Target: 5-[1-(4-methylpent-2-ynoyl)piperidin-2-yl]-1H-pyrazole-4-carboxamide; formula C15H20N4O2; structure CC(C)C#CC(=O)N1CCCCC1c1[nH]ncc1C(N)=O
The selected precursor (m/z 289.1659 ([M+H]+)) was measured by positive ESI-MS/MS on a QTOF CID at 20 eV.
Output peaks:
95.0494 [0.19] <C6H7O+>
177.1137 [0.02] <C9H13N4+>
178.0982 [1.00] <C9H12N3O+>
202.0979 [0.12] <C11H12N3O+>
272.1400 [0.58] <C15H18N3O2+>
289.1664 [0.22] <C15H21N4O2+>
CCS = 172.3
